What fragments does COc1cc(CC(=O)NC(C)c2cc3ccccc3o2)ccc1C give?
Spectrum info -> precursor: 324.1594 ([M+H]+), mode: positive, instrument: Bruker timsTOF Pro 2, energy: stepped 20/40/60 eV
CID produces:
91.055[12%][C7H7+] 115.055[24%][C9H7+] 117.070[27%][C9H9+] 127.055[6%][C10H7+] 135.081[10%][C9H11O+] 145.066[100%][C10H9O+] 180.102[3%][C10H14NO2+]
